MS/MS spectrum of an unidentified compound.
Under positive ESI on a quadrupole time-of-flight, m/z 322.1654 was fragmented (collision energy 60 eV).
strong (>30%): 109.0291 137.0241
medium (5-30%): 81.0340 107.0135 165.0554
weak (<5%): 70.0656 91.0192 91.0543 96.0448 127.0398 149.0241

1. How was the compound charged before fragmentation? [M+H]+
2. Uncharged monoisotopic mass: 321.1576
3. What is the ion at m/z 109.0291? C6H5O2+
4. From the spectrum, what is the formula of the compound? C17H23NO5
5. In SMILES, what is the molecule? CCCOc1ccc(C(=O)N2CCC(C(=O)O)C2)cc1OCC
